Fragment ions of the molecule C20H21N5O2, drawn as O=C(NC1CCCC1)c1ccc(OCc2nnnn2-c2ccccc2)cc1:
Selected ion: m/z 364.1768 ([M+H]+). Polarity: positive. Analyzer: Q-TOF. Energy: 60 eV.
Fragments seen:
mass/charge | rel_int | ion
--- | --- | ---
65.039 | 3.7 | C5H5+
75.023 | 5.9 | C6H3+
77.039 | 100.0 | C6H5+
79.055 | 7.1 | C6H7+
92.050 | 3.7 | C6H6N+
93.034 | 23.9 | C6H5O+
95.050 | 18.1 | C6H7O+
103.019 | 12.6 | C7H3O+
104.026 | 11.8 | 
104.050 | 20.9 | C7H6N+
105.033 | 7.1 | C7H5O+
107.050 | 5.4 | C7H7O+
120.045 | 3.9 | C7H6NO+
121.029 | 81.9 | C7H5O2+
128.062 | 3.9 | 
131.061 | 75.5 | 
133.029 | 4.1 | C8H5O2+
138.056 | 4.0 | C7H8NO2+
150.056 | 4.7 | C8H8NO2+
160.040 | 5.5 | C9H6NO2+
